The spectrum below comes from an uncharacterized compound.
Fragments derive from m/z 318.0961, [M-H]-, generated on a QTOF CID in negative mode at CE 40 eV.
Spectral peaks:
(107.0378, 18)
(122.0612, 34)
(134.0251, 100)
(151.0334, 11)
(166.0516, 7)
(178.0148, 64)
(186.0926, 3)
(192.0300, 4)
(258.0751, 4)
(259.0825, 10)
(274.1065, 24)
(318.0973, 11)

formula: C14H16F3NO4
smiles: COc1cc(NC(=O)CC(C)(C)C(F)(F)F)ccc1C(=O)O
